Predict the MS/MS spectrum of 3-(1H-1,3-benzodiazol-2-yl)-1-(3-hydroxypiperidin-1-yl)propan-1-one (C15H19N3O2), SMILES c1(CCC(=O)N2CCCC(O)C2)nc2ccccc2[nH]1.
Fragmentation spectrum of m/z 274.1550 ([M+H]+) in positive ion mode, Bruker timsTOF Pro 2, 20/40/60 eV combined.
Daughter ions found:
173.0715 999
131.0608 743
274.1552 376
145.0766 261
102.0915 247
84.0807 92
104.0495 80
92.0494 75
191.0821 61
77.0386 30
119.0608 23
CCS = 164.6
